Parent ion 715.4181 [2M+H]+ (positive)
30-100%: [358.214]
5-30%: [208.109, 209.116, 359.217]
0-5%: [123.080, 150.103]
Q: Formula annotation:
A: C20H27N3O3
Q: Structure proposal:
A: COC(=O)C1CCc2nnc(COc3cc(C)ccc3C(C)C)n2CC1
Q: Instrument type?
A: Bruker timsTOF Pro 2
Q: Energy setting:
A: stepped 20/40/60 eV
Q: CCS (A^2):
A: 279.1
